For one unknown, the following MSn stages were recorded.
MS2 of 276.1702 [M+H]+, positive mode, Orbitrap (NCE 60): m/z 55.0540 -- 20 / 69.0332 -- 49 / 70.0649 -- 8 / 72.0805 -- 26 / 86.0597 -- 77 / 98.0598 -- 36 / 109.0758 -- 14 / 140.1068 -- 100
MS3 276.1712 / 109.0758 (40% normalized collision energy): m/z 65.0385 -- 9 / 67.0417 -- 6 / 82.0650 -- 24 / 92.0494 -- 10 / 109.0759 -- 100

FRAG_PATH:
C15H22N3O2+, minus C9H13NO2 gives C6H9N2+
formula	C15H21N3O2
smiles	Cc1ccncc1NC(=O)C(C(C)C)N1CCCC1=O
